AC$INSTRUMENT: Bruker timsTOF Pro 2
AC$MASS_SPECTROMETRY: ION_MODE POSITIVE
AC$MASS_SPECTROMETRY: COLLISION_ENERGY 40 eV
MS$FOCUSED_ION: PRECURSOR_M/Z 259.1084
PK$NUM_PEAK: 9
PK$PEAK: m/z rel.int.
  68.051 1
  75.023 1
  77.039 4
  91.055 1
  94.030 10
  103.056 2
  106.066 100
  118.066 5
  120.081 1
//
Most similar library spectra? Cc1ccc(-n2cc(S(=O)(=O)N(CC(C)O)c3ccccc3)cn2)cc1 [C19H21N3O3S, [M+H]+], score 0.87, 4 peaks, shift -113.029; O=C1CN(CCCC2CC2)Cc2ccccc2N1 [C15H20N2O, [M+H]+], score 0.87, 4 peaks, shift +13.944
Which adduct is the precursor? [M+H]+
MONOISOTOPIC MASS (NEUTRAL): 258.1004
Elemental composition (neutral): C14H14N2O3
Rings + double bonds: 9
What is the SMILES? O=C(O)CCc1ccc(NC(=O)c2ccc[nH]2)cc1
